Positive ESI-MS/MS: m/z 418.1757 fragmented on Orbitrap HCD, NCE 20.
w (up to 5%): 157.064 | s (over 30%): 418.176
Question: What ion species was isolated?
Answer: [M+H]+
Question: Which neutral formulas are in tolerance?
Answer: C24H23N3O4 (-1.0 ppm), C15H29ClFN3O7 (+1.5 ppm), C14H24ClF4N7O (+4.1 ppm), C12H26F3N9S2 (-4.9 ppm); 69 CHNOPSFCl formulas within 5 ppm
Question: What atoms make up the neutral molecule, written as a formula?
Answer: C24H23N3O4
Question: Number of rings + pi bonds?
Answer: 15
Question: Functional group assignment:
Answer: amide; methoxy; benzene ring; furan; pyrazole
Question: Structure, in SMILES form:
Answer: COc1ccc(OC)c(-c2cc(C(=O)NCc3ccc(-c4ccoc4)cc3)n(C)n2)c1
